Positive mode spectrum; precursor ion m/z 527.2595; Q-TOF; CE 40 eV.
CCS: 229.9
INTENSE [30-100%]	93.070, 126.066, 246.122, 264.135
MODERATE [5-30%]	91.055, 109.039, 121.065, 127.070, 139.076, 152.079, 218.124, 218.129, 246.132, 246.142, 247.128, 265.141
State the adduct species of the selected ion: [2M+H]+
Write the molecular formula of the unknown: C13H17N3O3
Annotate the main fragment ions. 264.135 C13H18N3O3+; 126.066 C5H8N3O+; 93.070 C7H9+
Top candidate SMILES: Cc1c[nH]nc1C(=O)NC1CC2CC(C(=O)O)CC21
